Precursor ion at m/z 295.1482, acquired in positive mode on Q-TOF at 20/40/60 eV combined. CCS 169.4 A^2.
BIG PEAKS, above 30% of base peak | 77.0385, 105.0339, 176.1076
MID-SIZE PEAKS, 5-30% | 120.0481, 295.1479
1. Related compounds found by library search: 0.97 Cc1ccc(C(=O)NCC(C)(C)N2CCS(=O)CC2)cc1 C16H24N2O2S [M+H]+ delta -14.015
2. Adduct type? [M+H]+
3. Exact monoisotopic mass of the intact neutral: 294.1402
4. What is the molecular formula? C15H22N2O2S
5. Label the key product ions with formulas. 176.1076 C11H14NO+; 120.0481 C4H10NOS+; 105.0339 C7H5O+; 77.0385 C6H5+
6. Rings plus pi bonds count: 6
7. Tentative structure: CC(C)(CNC(=O)c1ccccc1)N1CCS(=O)CC1
